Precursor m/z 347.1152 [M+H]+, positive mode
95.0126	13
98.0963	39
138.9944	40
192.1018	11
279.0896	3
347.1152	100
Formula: C18H19ClN2O3
Fragments: 279.0896 C14H16ClN2O2+; 192.1018 C11H14NO2+; 138.9944 C7H4ClO+; 98.0963 C6H12N+; 95.0126 C5H3O2+
Smiles: O=C(NCC1CCN(C(=O)c2ccoc2)CC1)c1ccccc1Cl
Instrument: Orbitrap ID-X
Collision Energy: 20% (normalized)
